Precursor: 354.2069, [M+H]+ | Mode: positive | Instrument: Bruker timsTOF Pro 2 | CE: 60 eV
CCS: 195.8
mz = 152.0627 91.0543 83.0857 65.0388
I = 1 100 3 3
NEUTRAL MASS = 353.1991
FORMULA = C22H27NO3
FRAGMENTS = 91.0543 C7H7+
SMILES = COc1cc(CNC(=O)C2CCCCC2)ccc1OCc1ccccc1
NAME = N-{[4-(benzyloxy)-3-methoxyphenyl]methyl}cyclohexanecarboxamide
